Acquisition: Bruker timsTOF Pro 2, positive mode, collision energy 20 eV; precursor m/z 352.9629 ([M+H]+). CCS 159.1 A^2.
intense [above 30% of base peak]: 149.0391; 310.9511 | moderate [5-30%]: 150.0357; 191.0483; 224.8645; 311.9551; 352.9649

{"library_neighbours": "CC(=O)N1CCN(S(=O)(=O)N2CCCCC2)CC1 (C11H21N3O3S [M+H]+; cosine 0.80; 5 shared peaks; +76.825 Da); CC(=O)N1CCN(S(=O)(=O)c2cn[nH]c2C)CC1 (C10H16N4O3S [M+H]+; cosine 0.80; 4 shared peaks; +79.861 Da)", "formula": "C10H13BrN2O3S2", "precursor_ion": "C10H14BrN2O3S2+", "fragments": "310.9511 C8H12BrN2O2S2+; 191.0483 C6H11N2O3S+; 149.0391 C4H9N2O2S+", "smiles": "O=S(=O)(c1sccc1Br)N1CCC(NC(C)=O)C1"}
